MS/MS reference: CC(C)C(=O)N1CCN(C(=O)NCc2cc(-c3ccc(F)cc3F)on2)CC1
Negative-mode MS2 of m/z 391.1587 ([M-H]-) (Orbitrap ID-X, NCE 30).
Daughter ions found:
Tall, >30%: [180.0261]
Medium, 5-30%: [160.0198,65.9980]
